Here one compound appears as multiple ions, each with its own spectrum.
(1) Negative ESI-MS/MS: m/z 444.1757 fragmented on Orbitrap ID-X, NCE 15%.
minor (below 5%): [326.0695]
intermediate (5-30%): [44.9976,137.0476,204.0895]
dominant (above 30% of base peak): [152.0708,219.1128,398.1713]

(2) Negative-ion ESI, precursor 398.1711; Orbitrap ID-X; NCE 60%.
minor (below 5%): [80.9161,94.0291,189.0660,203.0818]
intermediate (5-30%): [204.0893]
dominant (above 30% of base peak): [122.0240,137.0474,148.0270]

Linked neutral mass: 399.1775 from 444.1757 as [M+HCOO]-, 399.1784 from 398.1711 as [M-H]-
Question: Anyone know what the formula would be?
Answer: C21H25N3O5
Question: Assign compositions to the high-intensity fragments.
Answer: from the [M+HCOO]- precursor, 398.1713 C21H24N3O5-; 219.1128 C12H15N2O2-; 152.0708 C8H10NO2-; 137.0476 C7H7NO2-
Question: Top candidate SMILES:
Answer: COc1cccc(NC(=O)Nc2ccc3c(c2)N(C)C(=O)C(C)(C)CO3)c1OC
